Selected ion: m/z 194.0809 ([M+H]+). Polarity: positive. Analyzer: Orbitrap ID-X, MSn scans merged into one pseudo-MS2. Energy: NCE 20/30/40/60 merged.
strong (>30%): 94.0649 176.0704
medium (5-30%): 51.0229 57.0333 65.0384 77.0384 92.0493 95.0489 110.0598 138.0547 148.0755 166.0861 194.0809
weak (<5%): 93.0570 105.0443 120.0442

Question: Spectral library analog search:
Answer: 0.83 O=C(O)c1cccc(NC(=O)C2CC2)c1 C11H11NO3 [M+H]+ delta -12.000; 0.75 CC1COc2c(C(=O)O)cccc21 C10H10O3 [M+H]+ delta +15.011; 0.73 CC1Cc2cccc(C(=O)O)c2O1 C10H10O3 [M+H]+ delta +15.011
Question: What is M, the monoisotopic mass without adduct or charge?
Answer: 193.0739
Question: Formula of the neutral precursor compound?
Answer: C10H11NO3
Question: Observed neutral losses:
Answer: H2O (water) to 176.0704
Question: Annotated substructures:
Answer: carboxylic acid, amide, benzene ring
Question: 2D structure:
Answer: c1ccc(C(=O)O)cc1NC(=O)CC
